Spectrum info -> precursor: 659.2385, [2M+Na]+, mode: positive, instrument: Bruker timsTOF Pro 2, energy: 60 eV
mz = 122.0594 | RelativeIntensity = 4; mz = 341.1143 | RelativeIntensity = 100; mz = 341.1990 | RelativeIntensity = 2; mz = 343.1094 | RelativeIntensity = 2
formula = C16H19ClN4O
smiles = Cc1nc(NC(=O)C2(c3ccc(Cl)cc3)CCCC2)nn1C
